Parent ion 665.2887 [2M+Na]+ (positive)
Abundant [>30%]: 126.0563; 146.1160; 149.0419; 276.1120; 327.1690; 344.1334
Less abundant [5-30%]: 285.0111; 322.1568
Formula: C16H20FN3O3
Fragments: 276.1120 C12H16FN3NaO2+, 146.1160 C7H16NO2+
Groups: nitrile, urea, benzene ring, morpholine, aryl fluoride
Smiles: CCOCC1CN(C(=O)NCc2ccc(C#N)c(F)c2)CCO1
Instrument: Bruker timsTOF Pro 2
Collision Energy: 60 eV
Ccs: 234.7
